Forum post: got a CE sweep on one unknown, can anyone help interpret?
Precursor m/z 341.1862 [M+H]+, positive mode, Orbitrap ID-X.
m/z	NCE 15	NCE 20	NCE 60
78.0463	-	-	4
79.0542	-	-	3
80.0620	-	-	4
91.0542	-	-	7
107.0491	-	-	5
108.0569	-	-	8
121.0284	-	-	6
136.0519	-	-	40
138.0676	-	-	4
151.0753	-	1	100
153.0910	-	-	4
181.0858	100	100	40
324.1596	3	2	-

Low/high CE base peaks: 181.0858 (C10H13O3+) / 151.0753 (C9H11O2+).
Fragments	181.0858 C10H13O3+, 151.0753 C9H11O2+, 136.0519 C8H8O2+
Formula	C20H24N2O3
Smiles	COc1cc(OC)c(OC)cc1CNCCc1c[nH]c2ccccc12
